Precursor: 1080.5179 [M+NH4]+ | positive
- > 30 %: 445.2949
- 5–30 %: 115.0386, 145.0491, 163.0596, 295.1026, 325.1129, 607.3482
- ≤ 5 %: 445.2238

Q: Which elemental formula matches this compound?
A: C50H78O24
Q: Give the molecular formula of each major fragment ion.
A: 607.3482 C33H51O10+; 445.2949 C27H41O5+; 325.1129 C12H21O10+; 163.0596 C6H11O5+; 145.0491 C6H9O4+
Q: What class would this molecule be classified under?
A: Steroidal glycosides
Q: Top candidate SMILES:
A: CC1CCC2(OC1)OC1CC3C4CCC5CC(OC6OC(CO)C(OC7OC(CO)C(O)C(OC8OCC(O)C(O)C8O)C7OC7OC(CO)C(O)C(O)C7O)C(O)C6O)C(O)CC5(C)C4=CC(=O)C3(C)C1C2C
Q: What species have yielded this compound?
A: Hosta sieboldii, Hosta longipes
Q: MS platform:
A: Orbitrap ID-X
Q: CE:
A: NCE 20
